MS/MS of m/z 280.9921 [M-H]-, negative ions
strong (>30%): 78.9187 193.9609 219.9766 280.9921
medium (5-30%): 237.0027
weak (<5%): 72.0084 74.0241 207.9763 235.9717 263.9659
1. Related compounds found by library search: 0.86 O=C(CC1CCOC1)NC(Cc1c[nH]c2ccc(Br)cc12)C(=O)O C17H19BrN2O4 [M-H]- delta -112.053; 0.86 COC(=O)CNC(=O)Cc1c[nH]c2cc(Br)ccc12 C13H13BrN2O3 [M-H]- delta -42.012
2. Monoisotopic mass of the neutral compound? 282.0004
3. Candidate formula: C11H11BrN2O2
4. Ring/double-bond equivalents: 7
5. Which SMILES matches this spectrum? NC(Cc1c[nH]c2cc(Br)ccc12)C(=O)O
6. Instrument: Orbitrap ID-X, MSn scans merged into one pseudo-MS2
7. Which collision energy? merged NCE 20/30/40/60
